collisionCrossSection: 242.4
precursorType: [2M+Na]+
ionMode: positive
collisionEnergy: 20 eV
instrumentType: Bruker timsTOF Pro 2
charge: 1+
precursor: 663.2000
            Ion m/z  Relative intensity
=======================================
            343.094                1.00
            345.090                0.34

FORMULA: C15H17ClN4O2
RDBE: 9
